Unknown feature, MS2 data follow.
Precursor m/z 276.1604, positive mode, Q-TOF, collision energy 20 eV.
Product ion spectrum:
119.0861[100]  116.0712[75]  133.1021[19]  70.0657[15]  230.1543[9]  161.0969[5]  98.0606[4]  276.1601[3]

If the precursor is [M+H]+, then M = 276.1604 - 1.0073 = 275.1531 Da.
Candidates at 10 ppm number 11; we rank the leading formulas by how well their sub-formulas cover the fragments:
C16H21NO3 +3.6 ppm, 100%
C10H22N5O2P +7.3 ppm, 100%
C9H18FN7O2 +9.2 ppm, 100%
Parsimony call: C16H21NO3 (+3.6 ppm, RDBE 7) beats C10H22N5O2P, which covers the fragments equally but needs more heteroatom kinds.
Assign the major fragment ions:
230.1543 C15H20NO+, loss of formic acid (or H2O + CO) (CH2O2)
133.1021 C10H13+, loss of C6H9NO3
119.0861 C9H11+, loss of C7H11NO3
116.0712 C5H10NO2+, loss of C11H12O
70.0657 C4H8N+, loss of C12H14O3
Observed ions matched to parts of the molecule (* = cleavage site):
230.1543 *C1(NC(=O)CCc2ccc(C)cc2C)CCC1
133.1021 *CCc1ccc(C)cc1C
119.0861 *Cc1ccc(C)cc1C
116.0712 *NC1(C(=O)O)CCC1
So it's Cc1ccc(CCC(=O)NC2(C(=O)O)CCC2)c(C)c1, which fits C16H21NO3.
